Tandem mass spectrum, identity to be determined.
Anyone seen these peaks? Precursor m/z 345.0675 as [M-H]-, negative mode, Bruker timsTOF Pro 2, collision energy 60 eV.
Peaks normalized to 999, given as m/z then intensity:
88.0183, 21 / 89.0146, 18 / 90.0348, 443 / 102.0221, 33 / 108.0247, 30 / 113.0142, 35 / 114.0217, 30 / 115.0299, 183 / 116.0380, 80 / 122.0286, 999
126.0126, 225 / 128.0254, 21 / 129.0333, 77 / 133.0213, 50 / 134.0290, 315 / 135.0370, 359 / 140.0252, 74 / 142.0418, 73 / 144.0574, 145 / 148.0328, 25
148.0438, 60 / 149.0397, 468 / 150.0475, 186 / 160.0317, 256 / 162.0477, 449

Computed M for [M-H]-: 345.0675 + 1.0073 = 346.0748
Accurate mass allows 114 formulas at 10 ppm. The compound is C15H12ClFN6O (+0.8 ppm, 12 rings plus double bonds).
Reading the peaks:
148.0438 C8H5FN2-, loss of C7H6ClN4O
135.0370 C7H4FN2-, loss of C8H7ClN4O
108.0247 C6H3FN-, loss of C9H8ClN5O
90.0348 C6H4N-, loss of C9H7ClFN5O
So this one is N-(2-chlorophenyl)-2-{[2-fluoro-5-(1H-1,2,3,4-tetrazol-1-yl)phenyl]amino}acetamide, C15H12ClFN6O, with SMILES O=C(CNc1cc(-n2cnnn2)ccc1F)Nc1ccccc1Cl.
